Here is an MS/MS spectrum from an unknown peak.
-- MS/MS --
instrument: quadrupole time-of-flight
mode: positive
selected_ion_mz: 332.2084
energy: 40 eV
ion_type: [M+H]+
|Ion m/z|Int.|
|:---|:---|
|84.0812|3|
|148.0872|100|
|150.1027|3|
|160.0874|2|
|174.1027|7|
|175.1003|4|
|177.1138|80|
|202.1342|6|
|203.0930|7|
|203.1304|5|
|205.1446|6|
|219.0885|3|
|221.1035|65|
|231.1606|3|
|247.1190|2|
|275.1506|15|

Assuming [M+H]+, subtracting the adduct gives 332.2084 - 1.0073 = 331.2011 Da for the neutral.
Tolerance 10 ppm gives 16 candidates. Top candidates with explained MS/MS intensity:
C17H25N5O2 +0.9 ppm, 100%
C15H24F3N5 +8.3 ppm, 69%
C17H30FNO2S +9.0 ppm, 68%
For C17H25N5O2, m/z 219.0885 corresponds to C10H11N4O2+; C15H24F3N5 offers no such fragment.
Most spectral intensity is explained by C17H25N5O2; it sits at +0.9 ppm with RDBE 8.
Explaining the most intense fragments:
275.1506 C14H19N4O2+, loss of C3H7N
221.1035 C10H13N4O2+, loss of C7H13N
205.1446 C11H17N4+, loss of C6H9NO2
203.0930 C10H11N4O+, loss of C7H15NO
177.1138 C9H13N4+, loss of C8H13NO2
174.1027 C10H12N3+, loss of C7H14N2O2
148.0872 C8H10N3+, loss of C9H16N2O2
Suggested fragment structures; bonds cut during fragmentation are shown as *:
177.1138 *c1cnc(N2CCN(C)CC2)nc1*
Result: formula C17H25N5O2, SMILES CN1CCN(c2ncc3c(n2)CCN(C(=O)OCC2CC2)C3)CC1
Isomeric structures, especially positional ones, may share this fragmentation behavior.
